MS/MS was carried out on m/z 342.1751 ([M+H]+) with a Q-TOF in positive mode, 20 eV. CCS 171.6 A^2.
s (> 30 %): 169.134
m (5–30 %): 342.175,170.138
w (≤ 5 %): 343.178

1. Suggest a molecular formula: C17H25ClFN3O
2. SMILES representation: c1c(F)ccc(Cl)c1CN(C)CC1CCN(CC(=O)NC)CC1
